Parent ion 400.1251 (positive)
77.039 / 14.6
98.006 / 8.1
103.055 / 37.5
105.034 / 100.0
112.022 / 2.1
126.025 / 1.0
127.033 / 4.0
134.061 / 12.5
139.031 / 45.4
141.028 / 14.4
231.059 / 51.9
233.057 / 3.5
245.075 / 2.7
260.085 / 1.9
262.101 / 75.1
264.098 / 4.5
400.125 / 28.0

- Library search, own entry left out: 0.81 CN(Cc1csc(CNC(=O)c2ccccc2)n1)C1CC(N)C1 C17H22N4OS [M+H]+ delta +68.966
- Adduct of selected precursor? [M+H]+
- Molecular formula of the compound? C21H22ClN3OS
- Give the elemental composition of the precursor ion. C21H23ClN3OS+
- Which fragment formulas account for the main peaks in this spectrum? 262.101 C13H16N3OS+; 231.059 C12H11N2OS+; 139.031 C8H8Cl+; 105.034 C7H5O+; 103.055 C8H7+
- Do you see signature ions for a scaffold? 105.034 = benzoyl; 77.039 = phenyl
- Output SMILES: CC(c1ccccc1Cl)N(C)Cc1csc(CNC(=O)c2ccccc2)n1
- What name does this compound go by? N-{[4-({[1-(2-chlorophenyl)ethyl](methyl)amino}methyl)-1,3-thiazol-2-yl]methyl}benzamide
- Which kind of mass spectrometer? Bruker timsTOF Pro 2
- Collision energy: 20/40/60 eV combined
- Collision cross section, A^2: 189.8
